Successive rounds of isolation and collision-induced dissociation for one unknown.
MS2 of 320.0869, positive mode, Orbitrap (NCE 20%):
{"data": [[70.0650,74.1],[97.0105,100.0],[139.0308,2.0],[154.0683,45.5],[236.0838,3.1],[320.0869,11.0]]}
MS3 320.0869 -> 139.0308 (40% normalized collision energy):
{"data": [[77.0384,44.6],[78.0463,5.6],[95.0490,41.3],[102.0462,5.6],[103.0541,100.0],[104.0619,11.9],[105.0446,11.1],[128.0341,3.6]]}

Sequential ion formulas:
C17H19ClNOS+ -(C9H11NOS)-> C8H8Cl+
{"adduct": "[M+H]+", "formula": "C17H18ClNOS", "smiles": "Clc1cccc(CCC(=O)N(Cc2ccsc2)C2CC2)c1"}
